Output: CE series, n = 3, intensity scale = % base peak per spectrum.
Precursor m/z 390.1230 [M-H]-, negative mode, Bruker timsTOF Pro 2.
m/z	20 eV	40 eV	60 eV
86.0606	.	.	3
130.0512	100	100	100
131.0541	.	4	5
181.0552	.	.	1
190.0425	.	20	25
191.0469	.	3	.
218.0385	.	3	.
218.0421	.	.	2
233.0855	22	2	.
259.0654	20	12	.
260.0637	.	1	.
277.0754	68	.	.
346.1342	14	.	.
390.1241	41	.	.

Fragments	346.1342 C18H21ClN3O2-, 259.0654 C14H12ClN2O-, 233.0855 C13H14ClN2-, 190.0425 C11H9ClN-, 130.0512 C5H8NO3-
Formula	C19H22ClN3O4
Smiles	Cc1ccc(-n2nc(C)c(CC(=O)N3CCOCC3C(=O)O)c2C)cc1Cl
